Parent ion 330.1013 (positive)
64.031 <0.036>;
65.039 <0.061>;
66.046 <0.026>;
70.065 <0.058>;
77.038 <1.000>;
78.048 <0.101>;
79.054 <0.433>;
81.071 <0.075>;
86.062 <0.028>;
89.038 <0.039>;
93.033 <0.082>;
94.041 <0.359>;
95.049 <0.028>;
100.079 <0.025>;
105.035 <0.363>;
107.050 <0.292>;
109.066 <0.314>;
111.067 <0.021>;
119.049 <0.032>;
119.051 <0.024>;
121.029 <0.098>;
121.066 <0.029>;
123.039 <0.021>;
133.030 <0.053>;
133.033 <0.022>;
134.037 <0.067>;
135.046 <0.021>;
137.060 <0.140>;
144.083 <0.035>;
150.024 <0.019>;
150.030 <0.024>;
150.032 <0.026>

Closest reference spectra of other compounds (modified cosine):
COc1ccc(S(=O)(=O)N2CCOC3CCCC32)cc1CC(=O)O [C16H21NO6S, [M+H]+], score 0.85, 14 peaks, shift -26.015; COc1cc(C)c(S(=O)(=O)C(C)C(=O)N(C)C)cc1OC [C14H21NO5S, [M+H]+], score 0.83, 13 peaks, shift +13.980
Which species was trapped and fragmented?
[M+H]+
Formula:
C14H19NO6S
Formula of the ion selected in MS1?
C14H20NO6S+
Can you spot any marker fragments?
77.038 = phenyl
Can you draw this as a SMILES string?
COc1ccc(S(=O)(=O)N2CCOCC2C)cc1CC(=O)O
MS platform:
Bruker timsTOF Pro 2
Collision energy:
60 eV
CCS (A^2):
167.3
